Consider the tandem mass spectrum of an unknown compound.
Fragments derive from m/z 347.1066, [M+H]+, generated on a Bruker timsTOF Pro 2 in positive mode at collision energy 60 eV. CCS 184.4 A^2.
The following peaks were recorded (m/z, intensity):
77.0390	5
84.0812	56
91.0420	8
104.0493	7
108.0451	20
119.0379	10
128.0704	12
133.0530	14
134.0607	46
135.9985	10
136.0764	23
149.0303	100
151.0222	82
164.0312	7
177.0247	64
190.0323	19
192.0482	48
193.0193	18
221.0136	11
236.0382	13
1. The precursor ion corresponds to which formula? C17H19N2O4S+
2. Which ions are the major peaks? 221.0136 C10H7NO3S+; 192.0482 C10H10NOS+; 190.0323 C10H8NOS+; 177.0247 C9H7NOS+; 149.0303 C8H7NS+; 128.0704 C6H10NO2+; 108.0451 C6H6NO+; 84.0812 C5H10N+
3. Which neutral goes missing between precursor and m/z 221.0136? C7H12NO
4. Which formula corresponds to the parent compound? C17H18N2O4S
5. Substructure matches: carboxylic acid, amide, methoxy, benzene ring, piperidine, thiazole
6. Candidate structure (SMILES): COc1ccc(-c2ncc(C(=O)N3CCCCC3C(=O)O)s2)cc1
